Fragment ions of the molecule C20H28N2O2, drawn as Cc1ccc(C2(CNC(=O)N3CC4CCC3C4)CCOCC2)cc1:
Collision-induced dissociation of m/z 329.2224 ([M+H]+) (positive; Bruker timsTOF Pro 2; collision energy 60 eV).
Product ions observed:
143.086|0.06 C11H11+
141.070|0.06 C11H9+
128.063|0.11 C10H8+
124.076|0.11 C7H10NO+
105.071|0.20 C8H9+
98.097|0.09 C6H12N+
96.082|0.21 C6H10N+
81.071|0.88 C6H9+
80.051|1.00 C5H6N+
79.055|0.58 C6H7+
77.040|0.21 C6H5+
Collision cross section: 181.1
